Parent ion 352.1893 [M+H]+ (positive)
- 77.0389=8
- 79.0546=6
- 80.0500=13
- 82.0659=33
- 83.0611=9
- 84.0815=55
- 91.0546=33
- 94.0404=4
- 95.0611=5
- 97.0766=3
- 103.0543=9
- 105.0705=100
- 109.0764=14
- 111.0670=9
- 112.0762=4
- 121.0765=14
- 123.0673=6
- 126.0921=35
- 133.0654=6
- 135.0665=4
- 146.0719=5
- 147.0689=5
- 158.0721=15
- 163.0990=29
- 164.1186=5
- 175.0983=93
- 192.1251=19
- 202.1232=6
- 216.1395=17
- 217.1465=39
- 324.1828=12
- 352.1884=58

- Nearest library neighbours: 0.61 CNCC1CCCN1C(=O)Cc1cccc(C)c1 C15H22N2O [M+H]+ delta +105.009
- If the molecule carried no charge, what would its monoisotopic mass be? 351.1808
- What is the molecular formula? C18H21N7O
- Can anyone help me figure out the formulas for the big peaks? 126.0921 C7H12NO+; 105.0705 C8H9+; 84.0815 C5H10N+
- List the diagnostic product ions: 91.0546 = benzyl/tropylium, 84.0815 = tetrahydropyridinium (piperidine type), 77.0389 = phenyl
- Canonical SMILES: O=C(CCc1ccccc1)N1CCC(Nc2ccc3nnnn3n2)CC1
- Instrument: Bruker timsTOF Pro 2
- Which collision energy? stepped 20/40/60 eV
- CCS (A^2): 179.9
